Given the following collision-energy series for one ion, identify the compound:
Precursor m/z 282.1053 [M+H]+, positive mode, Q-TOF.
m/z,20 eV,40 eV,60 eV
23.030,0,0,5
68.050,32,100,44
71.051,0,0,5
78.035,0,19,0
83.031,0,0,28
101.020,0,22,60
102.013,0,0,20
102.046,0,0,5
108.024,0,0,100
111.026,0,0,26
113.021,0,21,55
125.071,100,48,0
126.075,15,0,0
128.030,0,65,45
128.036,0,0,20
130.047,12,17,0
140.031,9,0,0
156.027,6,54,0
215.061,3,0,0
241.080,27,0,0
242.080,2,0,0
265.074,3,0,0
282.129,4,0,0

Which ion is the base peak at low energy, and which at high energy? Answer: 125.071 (C6H9N2O+) and 108.024 (C6H3FN+), respectively.
1. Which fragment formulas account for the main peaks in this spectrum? 241.080 C11H11F2N2O2+; 156.027 C7H4F2NO+; 130.047 C6H6F2N+; 128.030 C6H4F2N+; 125.071 C6H9N2O+; 113.021 C6H3F2+; 108.024 C6H3FN+; 68.050 C4H6N+
2. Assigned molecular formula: C13H13F2N3O2
3. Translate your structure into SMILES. CC(CC#N)N(C)C(=O)C(=O)Nc1cc(F)cc(F)c1
